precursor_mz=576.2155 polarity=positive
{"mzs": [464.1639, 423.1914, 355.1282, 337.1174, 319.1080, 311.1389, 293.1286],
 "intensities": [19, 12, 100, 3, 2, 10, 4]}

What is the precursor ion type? [M+H]+
Mass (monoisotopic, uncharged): 575.2090
Provide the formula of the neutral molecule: C31H33N3O6S
Lost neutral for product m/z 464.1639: C6H8O2
Compound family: Benzene and substituted derivatives / Benzenesulfonamides
Output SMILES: Cc1ccccc1S(=O)(=O)NC(=O)c1ccc(Cc2cn(C)c3ccc(NC(=O)OC4CCCC4)cc23)c(OC)c1
Structure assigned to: zafirlukast
Instrument: Orbitrap ID-X
Which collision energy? NCE 15
